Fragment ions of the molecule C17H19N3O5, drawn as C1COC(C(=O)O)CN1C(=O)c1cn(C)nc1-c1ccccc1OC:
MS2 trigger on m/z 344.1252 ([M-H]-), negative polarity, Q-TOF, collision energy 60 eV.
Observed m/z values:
198.067[59]
183.045[33]
157.077[29] = C10H9N2-
143.061[13] = C9H7N2-
141.046[15] = C9H5N2-
117.045[64]
116.050[11]
114.047[100]
CCS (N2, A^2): 183.2
